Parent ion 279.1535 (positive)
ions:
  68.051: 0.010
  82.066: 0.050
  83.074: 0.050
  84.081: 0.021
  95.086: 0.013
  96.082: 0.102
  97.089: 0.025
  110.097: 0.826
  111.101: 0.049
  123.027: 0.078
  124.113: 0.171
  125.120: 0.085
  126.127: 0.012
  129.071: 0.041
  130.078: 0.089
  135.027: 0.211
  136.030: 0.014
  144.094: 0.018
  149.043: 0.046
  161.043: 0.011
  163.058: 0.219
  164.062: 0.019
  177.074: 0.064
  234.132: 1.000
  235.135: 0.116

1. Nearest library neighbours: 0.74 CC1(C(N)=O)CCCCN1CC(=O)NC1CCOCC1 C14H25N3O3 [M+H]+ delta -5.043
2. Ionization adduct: [M+H]+
3. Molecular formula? C15H22N2OS
4. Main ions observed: 234.132 C14H20NS+, 163.058 C10H11S+, 135.027 C8H7S+, 124.113 C8H14N+, 110.097 C7H12N+
5. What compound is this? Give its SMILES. CCC(C(N)=O)N1CCC(CSc2ccccc2)C1
6. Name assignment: 2-{3-[(phenylsulfanyl)methyl]pyrrolidin-1-yl}butanamide
7. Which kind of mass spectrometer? Bruker timsTOF Pro 2
8. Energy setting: 40 eV
9. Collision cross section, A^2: 164.5
